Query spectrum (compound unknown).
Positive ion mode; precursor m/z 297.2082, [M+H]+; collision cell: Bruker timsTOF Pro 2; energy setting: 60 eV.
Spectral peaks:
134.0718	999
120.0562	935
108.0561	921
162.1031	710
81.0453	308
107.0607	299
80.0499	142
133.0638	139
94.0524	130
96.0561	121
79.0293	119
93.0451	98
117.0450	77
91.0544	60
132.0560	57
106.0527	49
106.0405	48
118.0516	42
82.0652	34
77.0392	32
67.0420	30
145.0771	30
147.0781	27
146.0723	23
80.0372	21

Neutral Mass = 296.2001
Formula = C18H24N4
Groups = secondary amine; aniline nitrogen; benzene ring; piperidine
Smiles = c1ccc(CCCNC2CCCN(c3cccnn3)C2)cc1
